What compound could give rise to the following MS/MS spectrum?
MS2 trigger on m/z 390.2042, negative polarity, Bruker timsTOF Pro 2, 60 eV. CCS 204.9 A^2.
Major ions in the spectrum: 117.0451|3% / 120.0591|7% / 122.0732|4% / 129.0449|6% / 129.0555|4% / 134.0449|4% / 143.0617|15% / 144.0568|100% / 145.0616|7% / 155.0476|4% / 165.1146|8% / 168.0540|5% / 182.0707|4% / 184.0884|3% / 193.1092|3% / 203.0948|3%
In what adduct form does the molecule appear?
[M-H]-
Give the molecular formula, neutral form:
C21H25N7O
Which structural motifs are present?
amide, aniline nitrogen, pyridine, pyrrolidine, pyrimidine
Proposed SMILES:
Cc1nc(C(=O)N(C)C)nc(N2CCC(Nc3ccnc4ncccc34)C2)c1C
Compound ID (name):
N,N,4,5-tetramethyl-6-[(3R)-3-[(1,8-naphthyridin-4-yl)amino]pyrrolidin-1-yl]pyrimidine-2-carboxamide
